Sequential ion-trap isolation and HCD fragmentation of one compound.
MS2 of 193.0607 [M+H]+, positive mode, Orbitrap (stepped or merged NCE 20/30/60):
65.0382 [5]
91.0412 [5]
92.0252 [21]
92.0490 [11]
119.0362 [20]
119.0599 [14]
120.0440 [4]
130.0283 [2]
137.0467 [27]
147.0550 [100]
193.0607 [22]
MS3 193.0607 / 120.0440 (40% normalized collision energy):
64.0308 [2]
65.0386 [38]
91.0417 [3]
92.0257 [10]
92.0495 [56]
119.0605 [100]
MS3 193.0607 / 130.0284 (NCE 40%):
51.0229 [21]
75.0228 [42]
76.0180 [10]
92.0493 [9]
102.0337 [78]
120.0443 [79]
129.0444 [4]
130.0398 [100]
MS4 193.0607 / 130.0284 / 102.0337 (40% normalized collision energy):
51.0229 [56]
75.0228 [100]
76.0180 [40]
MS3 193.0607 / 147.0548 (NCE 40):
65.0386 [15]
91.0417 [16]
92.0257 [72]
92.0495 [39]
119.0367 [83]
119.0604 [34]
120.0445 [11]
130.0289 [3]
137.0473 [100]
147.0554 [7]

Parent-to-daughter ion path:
C9H9N2O3+, minus CH5NO2 gives C8H4NO+, minus CO gives C7H4N+
C9H9N2O3+, minus CH2O2 gives C8H7N2O+
- Chemical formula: C9H8N2O3
- Annotated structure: O=C(O)Cn1[nH]c2ccccc2c1=O
